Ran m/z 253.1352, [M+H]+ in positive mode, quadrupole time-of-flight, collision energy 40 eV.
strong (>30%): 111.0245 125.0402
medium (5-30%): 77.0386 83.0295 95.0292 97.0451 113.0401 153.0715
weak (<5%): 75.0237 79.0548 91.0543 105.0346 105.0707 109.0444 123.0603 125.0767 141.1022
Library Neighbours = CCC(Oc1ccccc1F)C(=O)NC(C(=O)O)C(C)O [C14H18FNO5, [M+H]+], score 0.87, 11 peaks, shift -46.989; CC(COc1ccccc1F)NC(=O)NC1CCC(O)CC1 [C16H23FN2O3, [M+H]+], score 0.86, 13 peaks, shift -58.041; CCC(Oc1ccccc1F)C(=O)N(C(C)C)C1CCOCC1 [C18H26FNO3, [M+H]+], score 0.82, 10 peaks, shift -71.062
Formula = C13H17FN2O2
Fragments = 153.0715 C9H10FO+, 125.0402 C7H6FO+, 113.0401 C6H6FO+, 111.0245 C6H4FO+, 97.0451 C6H6F+, 95.0292 C6H4F+, 83.0295 C5H4F+, 77.0386 C6H5+
Diagnostic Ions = 77.0386 = phenyl
Smiles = C=CCNC(=O)NC(C)COc1ccccc1F
